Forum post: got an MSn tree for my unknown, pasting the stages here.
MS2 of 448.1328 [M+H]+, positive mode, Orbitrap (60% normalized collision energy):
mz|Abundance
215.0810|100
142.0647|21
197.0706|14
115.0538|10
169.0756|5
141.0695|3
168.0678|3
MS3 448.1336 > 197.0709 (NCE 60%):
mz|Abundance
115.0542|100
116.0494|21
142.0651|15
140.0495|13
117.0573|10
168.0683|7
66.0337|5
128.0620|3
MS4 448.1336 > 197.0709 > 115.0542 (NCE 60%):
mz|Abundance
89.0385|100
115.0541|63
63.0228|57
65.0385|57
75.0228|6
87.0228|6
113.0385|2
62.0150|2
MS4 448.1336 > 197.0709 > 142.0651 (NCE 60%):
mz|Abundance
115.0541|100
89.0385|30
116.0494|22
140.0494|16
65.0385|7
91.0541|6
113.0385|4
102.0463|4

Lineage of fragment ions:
C24H22N3O4S+ -(C12H13NO3S)-> C12H9N2O+ -(C2HNO)-> C10H8N+
- Give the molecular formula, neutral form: C24H21N3O4S
- Putative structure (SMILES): CCOc1c(C(=O)OC)sc2ccc(NC(=O)c3[nH]nc4c3CCc3ccccc3-4)cc12
- Identified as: METHYL 5-{1H,4H,5H-BENZO[G]INDAZOLE-3-AMIDO}-3-ETHOXY-1-BENZOTHIOPHENE-2-CARBOXYLATE
